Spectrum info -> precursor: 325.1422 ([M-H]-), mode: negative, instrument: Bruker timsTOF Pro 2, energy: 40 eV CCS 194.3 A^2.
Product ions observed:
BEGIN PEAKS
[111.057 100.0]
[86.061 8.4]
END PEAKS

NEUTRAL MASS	326.1491
FORMULA	C16H18N6O2
FRAGMENTS	111.057 C5H7N2O-
SMILES	CCCc1nc(C(NC(=O)Nc2cn[nH]c2)c2ccccc2)no1
